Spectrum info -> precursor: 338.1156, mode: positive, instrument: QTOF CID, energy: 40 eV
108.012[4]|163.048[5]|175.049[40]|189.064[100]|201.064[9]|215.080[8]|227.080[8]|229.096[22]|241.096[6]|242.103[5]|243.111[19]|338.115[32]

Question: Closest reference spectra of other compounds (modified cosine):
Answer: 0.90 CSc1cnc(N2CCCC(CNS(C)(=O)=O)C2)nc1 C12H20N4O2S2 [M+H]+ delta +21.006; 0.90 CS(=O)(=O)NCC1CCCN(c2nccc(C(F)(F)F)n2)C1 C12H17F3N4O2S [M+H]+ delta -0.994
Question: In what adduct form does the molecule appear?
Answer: [M+H]+
Question: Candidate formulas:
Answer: C9H20N7O3PS (-0.8 ppm), C13H18F3N3O2S (+3.4 ppm), C9H18F3N3O7 (-4.0 ppm), C15H17ClFN5O (-6.7 ppm); 68 CHNOPSFCl formulas within 10 ppm
Question: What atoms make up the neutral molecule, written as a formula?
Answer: C13H18F3N3O2S
Question: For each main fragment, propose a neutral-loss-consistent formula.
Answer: 229.096 C11H12F3N2+; 189.064 C8H8F3N2+; 175.049 C7H6F3N2+
Question: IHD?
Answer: 5
Question: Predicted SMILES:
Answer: CS(=O)(=O)NCC1CCCN(c2cc(C(F)(F)F)ccn2)C1
